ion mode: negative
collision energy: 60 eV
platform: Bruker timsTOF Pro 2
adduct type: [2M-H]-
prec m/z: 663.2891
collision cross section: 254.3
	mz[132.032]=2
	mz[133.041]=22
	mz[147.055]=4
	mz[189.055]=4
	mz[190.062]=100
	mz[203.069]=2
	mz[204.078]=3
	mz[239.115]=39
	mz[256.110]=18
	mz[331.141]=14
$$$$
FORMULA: C16H20N4O4
FRAGMENTS: 331.141 C16H19N4O4-, 256.110 C14H14N3O2-, 239.115 C10H15N4O3-, 204.078 C10H10N3O2-, 190.062 C9H8N3O2-, 147.055 C8H7N2O-, 133.041 C7H5N2O-
SMILES: COC(=O)N1CCC(NCc2nc(-c3cccc(O)c3)no2)CC1
NAME: methyl 4-({[3-(3-hydroxyphenyl)-1,2,4-oxadiazol-5-yl]methyl}amino)piperidine-1-carboxylate
